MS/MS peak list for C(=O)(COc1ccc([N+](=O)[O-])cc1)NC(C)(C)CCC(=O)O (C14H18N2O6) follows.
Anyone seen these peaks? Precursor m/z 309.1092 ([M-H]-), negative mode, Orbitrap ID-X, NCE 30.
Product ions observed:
large, > 30 %: 138.0199 [C6H4NO3-] | medium, 5–30 %: 112.0770 [C6H10NO-]	152.0357 [C7H6NO3-] | small, ≤ 5 %: 130.0876 [C6H12NO2-]	309.1108 [C14H17N2O6-]
